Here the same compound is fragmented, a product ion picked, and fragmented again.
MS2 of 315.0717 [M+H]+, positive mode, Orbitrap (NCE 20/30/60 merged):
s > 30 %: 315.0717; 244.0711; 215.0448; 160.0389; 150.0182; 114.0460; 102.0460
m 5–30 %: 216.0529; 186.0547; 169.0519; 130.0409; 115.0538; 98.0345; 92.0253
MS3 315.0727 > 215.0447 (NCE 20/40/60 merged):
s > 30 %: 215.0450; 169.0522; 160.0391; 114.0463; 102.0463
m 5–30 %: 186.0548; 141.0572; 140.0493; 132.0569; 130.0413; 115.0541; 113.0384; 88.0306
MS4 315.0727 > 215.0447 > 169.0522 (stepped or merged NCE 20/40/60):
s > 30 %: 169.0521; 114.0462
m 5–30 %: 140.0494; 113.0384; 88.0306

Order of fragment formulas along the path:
C14H11N4O5+ -(C3H4N2O2)-> C11H7N2O3+ -(NO2)-> C11H7NO+
formula: C14H10N4O5
smiles: O=C1CN(N=Cc2ccc(-c3ccc([N+](=O)[O-])cc3)o2)C(=O)N1
name: dantrolene
